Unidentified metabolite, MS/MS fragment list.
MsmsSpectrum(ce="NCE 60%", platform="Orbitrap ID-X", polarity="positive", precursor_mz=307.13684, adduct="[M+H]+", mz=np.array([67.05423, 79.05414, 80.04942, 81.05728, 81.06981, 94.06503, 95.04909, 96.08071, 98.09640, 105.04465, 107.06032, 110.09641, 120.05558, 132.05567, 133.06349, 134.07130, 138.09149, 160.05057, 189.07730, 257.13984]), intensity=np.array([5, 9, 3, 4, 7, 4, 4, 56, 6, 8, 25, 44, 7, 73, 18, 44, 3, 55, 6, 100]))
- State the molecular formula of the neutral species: C15H16F2N4O
- Give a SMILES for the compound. O=C(Cn1ncc2ncccc21)N1CCC2(CC1)CC2(F)F
